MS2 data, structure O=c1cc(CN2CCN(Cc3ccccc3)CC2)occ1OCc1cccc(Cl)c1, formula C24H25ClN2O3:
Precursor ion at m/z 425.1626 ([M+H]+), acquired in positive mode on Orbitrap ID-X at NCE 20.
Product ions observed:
m/z (Th),intensity,assignment
91.0537,9,C7H7+
125.0145,10,
173.1063,3,
174.1145,16,C11H14N2+
299.1386,12,C17H19N2O3+
300.1461,9,C17H20N2O3+
333.0997,4,C17H18ClN2O3+
334.1078,4,C17H19ClN2O3+
425.1620,100,C24H26ClN2O3+
